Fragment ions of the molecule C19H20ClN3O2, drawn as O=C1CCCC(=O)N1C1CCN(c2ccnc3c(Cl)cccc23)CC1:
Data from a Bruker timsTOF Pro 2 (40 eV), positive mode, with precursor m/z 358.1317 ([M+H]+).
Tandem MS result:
[152.071,12] [C8H10NO2+] [156.068,2] [C10H8N2+] [164.026,2] [C9H7ClN+] [179.037,3] [C9H8ClN2+] [180.102,17] [C10H14NO2+] [191.037,62] [C10H8ClN2+] [205.053,3] [C11H10ClN2+] [245.084,38] [C14H14ClN2+] [358.132,100] [C19H21ClN3O2+]
CCS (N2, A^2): 186.1
